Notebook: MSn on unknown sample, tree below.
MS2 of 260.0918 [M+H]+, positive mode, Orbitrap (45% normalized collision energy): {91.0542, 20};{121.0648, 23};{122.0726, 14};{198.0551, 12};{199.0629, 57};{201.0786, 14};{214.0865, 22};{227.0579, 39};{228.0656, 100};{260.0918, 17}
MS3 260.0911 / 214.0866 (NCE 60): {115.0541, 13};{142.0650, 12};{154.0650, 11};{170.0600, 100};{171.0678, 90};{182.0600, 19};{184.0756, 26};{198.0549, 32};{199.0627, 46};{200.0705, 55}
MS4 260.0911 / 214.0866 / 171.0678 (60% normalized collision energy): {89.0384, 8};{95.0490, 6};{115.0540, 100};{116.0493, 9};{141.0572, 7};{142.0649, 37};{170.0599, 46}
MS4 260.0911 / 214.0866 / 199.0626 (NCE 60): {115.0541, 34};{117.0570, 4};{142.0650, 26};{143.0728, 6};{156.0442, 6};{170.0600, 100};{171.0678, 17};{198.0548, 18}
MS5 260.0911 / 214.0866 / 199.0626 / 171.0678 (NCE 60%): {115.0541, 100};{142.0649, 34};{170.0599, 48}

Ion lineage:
C14H14NO4+, minus CH2O2 gives C13H12NO2+, minus C2H3O gives C11H9NO+
C14H14NO4+, minus CH2O2 gives C13H12NO2+, minus CH3 gives C12H9NO2+, minus CO gives C11H9NO+
- What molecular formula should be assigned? C14H13NO4
- Can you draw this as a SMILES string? c1(OC)ccc(C)cc1-n1cc(C(=O)O)ccc1=O
